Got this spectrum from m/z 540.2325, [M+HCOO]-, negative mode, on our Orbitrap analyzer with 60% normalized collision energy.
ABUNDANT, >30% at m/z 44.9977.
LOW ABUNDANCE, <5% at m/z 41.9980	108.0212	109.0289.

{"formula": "C25H32F3N3O4", "class": "Organoheterocyclic compounds > Indoles and derivatives > Indolecarboxylic acids and derivatives", "smiles": "C(O)CCN1CCc2cc(CC(C)NCCOc3ccccc3OCC(F)(F)F)cc(C(N)=O)c21", "name": "Silodosin"}
